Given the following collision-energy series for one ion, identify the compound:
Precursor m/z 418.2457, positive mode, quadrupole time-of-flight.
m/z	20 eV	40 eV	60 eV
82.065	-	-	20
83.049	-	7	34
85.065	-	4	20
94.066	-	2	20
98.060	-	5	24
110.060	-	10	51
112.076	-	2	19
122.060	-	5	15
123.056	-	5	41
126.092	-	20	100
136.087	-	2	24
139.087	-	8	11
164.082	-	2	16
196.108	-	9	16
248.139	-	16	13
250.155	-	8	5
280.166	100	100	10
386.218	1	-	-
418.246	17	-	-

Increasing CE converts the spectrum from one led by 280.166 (C14H22N3O3+) to one led by 126.092 (C7H12NO+).
adduct: [M+H]+
formula: C21H31N5O4
smiles: COC1(c2nc(C3CCOCC3)no2)CCN(Cc2nc(C3CCCC3)no2)CC1
